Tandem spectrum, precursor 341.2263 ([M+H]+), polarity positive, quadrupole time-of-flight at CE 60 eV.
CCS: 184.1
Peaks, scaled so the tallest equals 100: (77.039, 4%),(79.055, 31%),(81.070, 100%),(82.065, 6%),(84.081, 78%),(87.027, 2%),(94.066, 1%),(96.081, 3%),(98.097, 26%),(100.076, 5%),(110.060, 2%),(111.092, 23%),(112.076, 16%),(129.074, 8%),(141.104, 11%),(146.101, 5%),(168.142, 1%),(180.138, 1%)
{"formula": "C18H32N2O2S", "smiles": "CSC1CCCC(NC(=O)C2CCCN(C(=O)C(C)(C)C)C2)C1"}
